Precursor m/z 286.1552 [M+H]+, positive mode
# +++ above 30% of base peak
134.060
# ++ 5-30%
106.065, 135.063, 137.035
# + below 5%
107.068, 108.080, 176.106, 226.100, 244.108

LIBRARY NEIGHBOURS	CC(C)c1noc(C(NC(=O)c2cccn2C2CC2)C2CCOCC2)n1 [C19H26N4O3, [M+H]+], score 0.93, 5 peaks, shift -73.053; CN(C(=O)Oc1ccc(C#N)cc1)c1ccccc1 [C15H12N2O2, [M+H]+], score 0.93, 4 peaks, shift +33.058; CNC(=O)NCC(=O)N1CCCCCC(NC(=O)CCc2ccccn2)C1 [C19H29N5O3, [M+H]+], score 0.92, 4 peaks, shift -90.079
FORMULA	C16H19N3O2
PRECURSOR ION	C16H20N3O2+
GROUPS	amide, pyridine
SMILES	CC(C)Oc1ncccc1NC(=O)c1cccn1C1CC1
INSTRUMENT	Bruker timsTOF Pro 2
COLLISION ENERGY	20 eV
CCS	171.2
